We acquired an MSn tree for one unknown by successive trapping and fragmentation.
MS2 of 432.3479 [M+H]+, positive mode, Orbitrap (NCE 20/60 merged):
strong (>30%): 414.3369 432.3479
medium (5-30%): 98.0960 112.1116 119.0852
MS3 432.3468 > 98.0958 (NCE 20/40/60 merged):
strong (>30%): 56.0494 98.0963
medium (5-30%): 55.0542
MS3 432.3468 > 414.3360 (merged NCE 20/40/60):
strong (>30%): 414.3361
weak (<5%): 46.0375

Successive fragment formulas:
C27H46NO3+ -(C21H34O3)-> C6H12N+
C27H46NO3+ -(H2O)-> C27H44NO2+
- Formula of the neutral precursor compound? C27H45NO3
- Structure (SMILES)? CC1CCC2N(C1)CC1C3CC4C(CC(O)C5CC(O)CCC54C)C3CCC1C2(C)O
- Give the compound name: Peimine
